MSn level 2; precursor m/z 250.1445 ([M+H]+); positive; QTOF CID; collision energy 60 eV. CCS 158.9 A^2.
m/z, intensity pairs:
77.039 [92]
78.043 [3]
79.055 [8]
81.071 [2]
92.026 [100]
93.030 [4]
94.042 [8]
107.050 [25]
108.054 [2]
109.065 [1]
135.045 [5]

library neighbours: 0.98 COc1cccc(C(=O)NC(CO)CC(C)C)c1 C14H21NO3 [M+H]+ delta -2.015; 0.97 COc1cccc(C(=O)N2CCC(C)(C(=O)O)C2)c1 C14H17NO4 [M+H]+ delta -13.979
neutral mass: 249.1365
candidate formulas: C14H19NO3 (+2.9 ppm), C12H21F2NS (+3.8 ppm), C9H20ClN5O (+6.4 ppm); 8 CHNOPSFCl formulas within 10 ppm
formula: C14H19NO3
diagnostic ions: 135.045 = methylenedioxybenzyl or methoxybenzoyl; 77.039 = phenyl
smiles: COc1cccc(C(=O)NC2CCCC2CO)c1
